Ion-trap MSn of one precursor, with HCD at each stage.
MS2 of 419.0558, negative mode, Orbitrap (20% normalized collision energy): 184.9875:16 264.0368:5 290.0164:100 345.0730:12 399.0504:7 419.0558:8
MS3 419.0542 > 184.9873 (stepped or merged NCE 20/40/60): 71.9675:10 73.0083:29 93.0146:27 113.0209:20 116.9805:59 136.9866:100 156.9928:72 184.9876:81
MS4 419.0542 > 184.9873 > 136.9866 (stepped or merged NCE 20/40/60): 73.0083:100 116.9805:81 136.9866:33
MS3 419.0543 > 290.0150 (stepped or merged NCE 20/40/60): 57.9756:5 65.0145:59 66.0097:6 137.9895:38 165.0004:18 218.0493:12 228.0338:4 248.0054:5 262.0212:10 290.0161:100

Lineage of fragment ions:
C19H14ClF2N4OS- -(C11H11ClN4)-> C8H3F2OS- -(CHFO)-> C7H2FS-
C19H14ClF2N4OS- -(C6H5F2N)-> C13H9ClN3OS-
1. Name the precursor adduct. [M-H]-
2. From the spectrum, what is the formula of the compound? C19H15ClF2N4OS
3. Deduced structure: O=C(CSc1cc(NCc2ccc(Cl)cc2)ncn1)Nc1cc(F)ccc1F
